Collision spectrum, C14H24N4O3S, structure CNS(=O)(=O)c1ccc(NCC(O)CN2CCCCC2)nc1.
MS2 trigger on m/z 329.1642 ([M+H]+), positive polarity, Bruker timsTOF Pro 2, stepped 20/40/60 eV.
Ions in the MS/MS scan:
98.097 (46), 106.052 (10), 124.112 (13), 150.079 (12), 200.049 (41), 226.065 (10), 244.075 (100), 329.165 (99)
Collision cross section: 178.5
